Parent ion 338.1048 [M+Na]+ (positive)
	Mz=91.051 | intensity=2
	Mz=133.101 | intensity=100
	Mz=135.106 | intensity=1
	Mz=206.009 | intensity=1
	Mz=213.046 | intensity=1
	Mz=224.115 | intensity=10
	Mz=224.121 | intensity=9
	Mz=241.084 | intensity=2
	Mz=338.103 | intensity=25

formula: C15H17N5OS
rdbe: 10
smiles: Cc1cc(C)c(CSc2nnc(Cn3cncn3)o2)c(C)c1
instrument: Bruker timsTOF Pro 2
collision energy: 20 eV
ccs: 170.3
